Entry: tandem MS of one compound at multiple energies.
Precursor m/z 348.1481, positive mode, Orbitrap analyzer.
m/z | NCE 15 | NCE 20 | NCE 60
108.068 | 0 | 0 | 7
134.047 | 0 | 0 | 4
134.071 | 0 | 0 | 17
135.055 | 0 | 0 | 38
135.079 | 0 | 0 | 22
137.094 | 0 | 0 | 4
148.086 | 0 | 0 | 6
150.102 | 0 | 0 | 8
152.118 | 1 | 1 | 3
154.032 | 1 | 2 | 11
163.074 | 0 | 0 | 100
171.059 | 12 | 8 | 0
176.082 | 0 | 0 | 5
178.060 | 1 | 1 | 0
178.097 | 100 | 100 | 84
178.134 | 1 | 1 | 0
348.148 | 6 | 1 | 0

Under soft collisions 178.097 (C9H12N3O+) leads; under hard collisions 163.074 (C8H9N3O+) leads.
{"adduct": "[M+H]+", "formula": "C16H21N5O2S", "smiles": "Cc1ccc(NC(=O)NCc2nc3c(s2)COCC3)c(N(C)C)n1"}
